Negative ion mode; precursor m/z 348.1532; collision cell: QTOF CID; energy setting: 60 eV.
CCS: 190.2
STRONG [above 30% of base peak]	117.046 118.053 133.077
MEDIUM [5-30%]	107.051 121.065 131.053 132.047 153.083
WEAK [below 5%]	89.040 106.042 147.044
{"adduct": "[M-H]-", "neutral_mass": "349.1602", "formula": "C18H21F2N3O2", "rdbe": "9", "groups": "amide; benzene ring; pyrazole", "smiles": "Cc1ccc2c(c1)C(NC(=O)c1nn(CC(C)C)cc1C(F)F)CO2"}
